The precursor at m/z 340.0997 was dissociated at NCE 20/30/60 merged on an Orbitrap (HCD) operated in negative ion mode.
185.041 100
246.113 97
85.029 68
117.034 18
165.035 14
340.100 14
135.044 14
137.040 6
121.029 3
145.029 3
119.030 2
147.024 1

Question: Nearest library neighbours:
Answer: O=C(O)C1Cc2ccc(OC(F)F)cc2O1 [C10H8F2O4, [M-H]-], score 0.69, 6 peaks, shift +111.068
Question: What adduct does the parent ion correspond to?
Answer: [M-H]-
Question: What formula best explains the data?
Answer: C16H17F2NO5
Question: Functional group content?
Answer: carboxylic acid, amide, benzene ring, morpholine
Question: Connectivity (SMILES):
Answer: O=C(O)C1(C(=O)N2CCOC(c3cccc(OC(F)F)c3)C2)CC1
